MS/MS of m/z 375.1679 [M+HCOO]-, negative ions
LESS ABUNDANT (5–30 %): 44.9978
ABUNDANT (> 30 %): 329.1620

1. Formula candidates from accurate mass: C16H30Cl2F2 (+1.3 ppm), C17H22N4O3 (+1.5 ppm), C17H30O2S2 (+3.0 ppm), C13H26F3N2O2P (+3.9 ppm); 19 CHNOPSFCl formulas within 5 ppm
2. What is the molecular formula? C17H22N4O3
3. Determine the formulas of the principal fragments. 329.1620 C17H21N4O3-
4. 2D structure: COCCOc1cc(CNC(=O)C2CCc3nc[nH]c3C2)ccn1
5. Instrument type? Orbitrap ID-X
6. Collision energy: NCE 20
